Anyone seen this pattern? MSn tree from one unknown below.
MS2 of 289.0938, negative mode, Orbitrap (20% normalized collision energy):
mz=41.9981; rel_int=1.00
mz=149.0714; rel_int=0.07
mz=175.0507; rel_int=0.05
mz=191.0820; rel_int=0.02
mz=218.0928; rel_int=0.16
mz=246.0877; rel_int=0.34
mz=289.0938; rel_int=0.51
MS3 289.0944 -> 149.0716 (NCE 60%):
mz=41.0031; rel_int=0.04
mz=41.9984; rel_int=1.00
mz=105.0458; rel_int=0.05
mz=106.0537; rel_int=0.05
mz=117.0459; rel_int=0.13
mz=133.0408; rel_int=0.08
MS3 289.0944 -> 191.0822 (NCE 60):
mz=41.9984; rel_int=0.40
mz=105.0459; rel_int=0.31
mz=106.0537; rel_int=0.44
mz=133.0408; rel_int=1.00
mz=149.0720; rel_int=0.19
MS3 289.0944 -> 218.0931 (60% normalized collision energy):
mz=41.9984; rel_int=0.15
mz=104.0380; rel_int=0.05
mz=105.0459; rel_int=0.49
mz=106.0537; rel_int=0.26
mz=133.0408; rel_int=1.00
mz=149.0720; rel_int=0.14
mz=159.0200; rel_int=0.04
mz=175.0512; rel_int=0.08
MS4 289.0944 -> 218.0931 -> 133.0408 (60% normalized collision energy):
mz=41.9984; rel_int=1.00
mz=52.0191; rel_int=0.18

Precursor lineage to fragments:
C13H13N4O4- -(C5H4N2O3)-> C8H9N2O-
C13H13N4O4- -(C3H2N2O2)-> C10H11N2O2-
C13H13N4O4- -(C2HNO2)-> C11H12N3O2- -(C4H7NO)-> C7H5N2O-
Precursor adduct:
[M-H]-
Which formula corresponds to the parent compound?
C13H14N4O4
SMILES:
CC(=O)Nc1ccc(NC(=O)CN2CC(=O)NC2=O)cc1
